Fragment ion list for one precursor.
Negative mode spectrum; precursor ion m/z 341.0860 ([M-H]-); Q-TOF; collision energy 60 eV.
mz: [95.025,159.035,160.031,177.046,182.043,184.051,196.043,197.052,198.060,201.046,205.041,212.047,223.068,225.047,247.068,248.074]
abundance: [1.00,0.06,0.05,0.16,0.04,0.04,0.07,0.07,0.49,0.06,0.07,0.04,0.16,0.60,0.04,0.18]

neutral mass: 342.0928
precursor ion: C17H11F2N4O2-
fragments: 247.068 C13H9F2N2O-; 225.047 C13H6FN2O-; 212.047 C11H6N3O2-; 205.041 C13H5N2O-; 198.060 C12H7FN2-; 197.052 C12H6FN2-; 177.046 C12H5N2-; 95.025 C4H3N2O-
formula: C17H12F2N4O2
rdbe: 13
groups: amide, aniline nitrogen, benzene ring, aryl fluoride
name: N-{4-fluoro-2-[(2-fluorophenyl)amino]phenyl}-6-oxo-1,6-dihydropyridazine-3-carboxamide
smiles: c1cc(C(=O)Nc2ccc(F)cc2Nc2ccccc2F)n[nH]c1=O
